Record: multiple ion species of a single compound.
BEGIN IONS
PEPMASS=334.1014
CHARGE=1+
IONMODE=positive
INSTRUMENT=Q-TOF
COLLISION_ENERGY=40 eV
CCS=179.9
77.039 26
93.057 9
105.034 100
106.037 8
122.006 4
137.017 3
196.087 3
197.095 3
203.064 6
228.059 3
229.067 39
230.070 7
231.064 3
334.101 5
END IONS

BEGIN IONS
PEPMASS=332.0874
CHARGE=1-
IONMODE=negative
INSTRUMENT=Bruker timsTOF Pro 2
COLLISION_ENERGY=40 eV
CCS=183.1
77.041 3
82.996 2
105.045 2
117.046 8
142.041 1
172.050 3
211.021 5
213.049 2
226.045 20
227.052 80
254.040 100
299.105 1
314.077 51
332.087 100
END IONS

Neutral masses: 333.0941 from 334.1014 as [M+H]+, 333.0947 from 332.0874 as [M-H]-.
Determine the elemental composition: C19H15N3OS. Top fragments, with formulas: from the [M+H]+ precursor, 105.034 C7H5O+; 93.057 C6H7N+; 77.039 C6H5+. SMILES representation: Cc1ccc2nc(-c3cccs3)c(NC(=O)c3ccccc3)n2c1. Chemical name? N-[6-methyl-2-(thiophen-2-yl)imidazo[1,2-a]pyridin-3-yl]benzamide.
